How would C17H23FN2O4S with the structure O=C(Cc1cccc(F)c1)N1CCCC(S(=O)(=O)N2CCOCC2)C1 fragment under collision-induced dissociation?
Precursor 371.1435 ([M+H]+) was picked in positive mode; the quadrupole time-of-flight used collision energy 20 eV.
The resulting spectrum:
84.081 31
220.114 85
235.111 7
284.076 22
371.144 100
CCS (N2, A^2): 181.7
